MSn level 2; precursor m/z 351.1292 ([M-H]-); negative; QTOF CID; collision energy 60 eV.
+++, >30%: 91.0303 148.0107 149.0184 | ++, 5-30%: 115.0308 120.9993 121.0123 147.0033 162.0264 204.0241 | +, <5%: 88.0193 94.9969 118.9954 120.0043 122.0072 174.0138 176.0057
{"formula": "C19H20N4OS", "smiles": "O=C(c1ccc(-c2cc[nH]n2)s1)N1CCCCCC1c1ccncc1"}
